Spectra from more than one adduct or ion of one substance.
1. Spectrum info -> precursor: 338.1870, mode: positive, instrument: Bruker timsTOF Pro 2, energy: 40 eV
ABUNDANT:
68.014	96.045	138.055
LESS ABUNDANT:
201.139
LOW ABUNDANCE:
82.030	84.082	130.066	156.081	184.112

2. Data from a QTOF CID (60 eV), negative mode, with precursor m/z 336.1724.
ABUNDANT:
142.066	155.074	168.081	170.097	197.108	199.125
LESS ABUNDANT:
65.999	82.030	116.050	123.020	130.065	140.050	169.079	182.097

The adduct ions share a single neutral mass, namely 337.1797 from 338.1870 as [M+H]+, 337.1797 from 336.1724 as [M-H]-.
Formula: C20H23N3O2
Fragments: from the [M-H]- precursor, 199.125 C13H15N2-; 170.097 C12H12N-; 168.081 C12H10N-; 155.074 C11H9N-; 142.066 C10H8N-
Smiles: c1(C)onc(CC)c1C(=O)N1CCC(c2cc3ccccc3[nH]2)CC1
